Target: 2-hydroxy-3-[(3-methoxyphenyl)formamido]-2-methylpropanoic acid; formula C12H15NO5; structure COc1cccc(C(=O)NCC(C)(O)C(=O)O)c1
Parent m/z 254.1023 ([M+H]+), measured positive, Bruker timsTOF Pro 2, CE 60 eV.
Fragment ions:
low abundance (≤ 5 %): 63.0238,64.0316,79.0552,135.0451. less abundant (5–30 %): 107.0496. abundant (> 30 %): 77.0394,92.0263.
